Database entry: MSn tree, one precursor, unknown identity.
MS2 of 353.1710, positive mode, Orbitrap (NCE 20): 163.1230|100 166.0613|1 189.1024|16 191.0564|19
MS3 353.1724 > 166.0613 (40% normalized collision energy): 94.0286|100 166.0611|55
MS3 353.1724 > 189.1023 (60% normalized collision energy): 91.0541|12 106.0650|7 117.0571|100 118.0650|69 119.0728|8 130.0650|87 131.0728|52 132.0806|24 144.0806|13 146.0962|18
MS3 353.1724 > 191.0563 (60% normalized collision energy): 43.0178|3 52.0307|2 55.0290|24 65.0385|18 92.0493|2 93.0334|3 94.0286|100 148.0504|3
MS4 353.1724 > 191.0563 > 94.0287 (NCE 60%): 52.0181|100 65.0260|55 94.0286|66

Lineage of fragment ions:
C18H21N6O2+ -(C7H8N4O)-> C11H13N2O+
C18H21N6O2+ -(C10H14N2)-> C8H7N4O2+ -(C3H3N3O)-> C5H4NO+
What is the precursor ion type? [M+H]+. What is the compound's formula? C18H20N6O2. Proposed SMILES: O=C(NCc1nc(-c2ccco2)n[nH]1)N1CCC(c2ccccn2)CC1.
